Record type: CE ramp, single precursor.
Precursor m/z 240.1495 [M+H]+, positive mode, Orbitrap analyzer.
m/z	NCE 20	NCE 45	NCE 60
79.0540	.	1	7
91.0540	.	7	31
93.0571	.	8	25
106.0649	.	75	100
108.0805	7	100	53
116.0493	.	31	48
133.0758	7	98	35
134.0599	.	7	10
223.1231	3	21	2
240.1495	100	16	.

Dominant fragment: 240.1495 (C15H18N3+) at low energy, 106.0649 (C7H8N+) at high energy.
{"fragments": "223.1231 C15H15N2+; 133.0758 C8H9N2+; 116.0493 C8H6N+; 108.0805 C7H10N+; 106.0649 C7H8N+; 93.0571 C6H7N+; 91.0540 C7H7+", "formula": "C15H17N3", "smiles": "Cc1ccccc1N=C(N)Nc1ccccc1C", "name": "1,3-Di-o-tolylguanidine"}
